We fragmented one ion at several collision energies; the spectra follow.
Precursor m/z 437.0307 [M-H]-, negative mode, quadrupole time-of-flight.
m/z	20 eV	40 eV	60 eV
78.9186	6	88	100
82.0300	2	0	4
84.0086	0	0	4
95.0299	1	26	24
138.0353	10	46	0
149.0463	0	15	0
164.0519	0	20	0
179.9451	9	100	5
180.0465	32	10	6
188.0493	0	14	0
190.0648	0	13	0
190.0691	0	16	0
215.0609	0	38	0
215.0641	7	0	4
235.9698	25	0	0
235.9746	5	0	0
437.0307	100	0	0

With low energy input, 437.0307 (C19H16BrF2N2O3-) is the prominent product ion; with high energy input, 78.9186 (Br-) is.
FRAGMENTS: 235.9698 C10H7BrNO-, 180.0465 C9H7FNO2-, 179.9451 C7H3BrN-, 164.0519 C9H7FNO-, 138.0353 C10H4N-, 95.0299 C6H4F-, 78.9186 Br-
FORMULA: C19H17BrF2N2O3
SMILES: O=C(NCc1cc(Br)ccc1F)C1CC(O)CN1C(=O)c1ccc(F)cc1
